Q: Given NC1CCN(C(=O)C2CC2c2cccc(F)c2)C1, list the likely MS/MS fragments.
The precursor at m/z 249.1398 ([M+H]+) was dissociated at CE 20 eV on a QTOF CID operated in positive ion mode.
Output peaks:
strong (>30%): 87.0922 [C4H11N2+] 163.0564 [C10H8FO+] 249.1410 [C14H18FN2O+]
medium (5-30%): 135.0611 [C9H8F+] 145.0460 [C10H6F+]
weak (<5%): 70.0657 [C4H8N+] 113.0718 [C5H9N2O+] 173.0514 232.1145 [C14H15FNO+]
CCS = 159.8
